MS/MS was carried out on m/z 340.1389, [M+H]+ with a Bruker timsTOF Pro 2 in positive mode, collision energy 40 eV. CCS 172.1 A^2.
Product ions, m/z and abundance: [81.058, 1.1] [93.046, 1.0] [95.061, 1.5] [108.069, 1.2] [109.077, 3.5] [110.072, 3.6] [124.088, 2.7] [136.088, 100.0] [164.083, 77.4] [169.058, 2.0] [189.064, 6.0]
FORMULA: C15H16F3N5O
SMILES: Cc1ccc(N(C)C(=O)Cn2nc(C(F)(F)F)c3c2CCC3)nn1
NAME: N-methyl-N-(6-methylpyridazin-3-yl)-2-[3-(trifluoromethyl)-1H,4H,5H,6H-cyclopenta[c]pyrazol-1-yl]acetamide
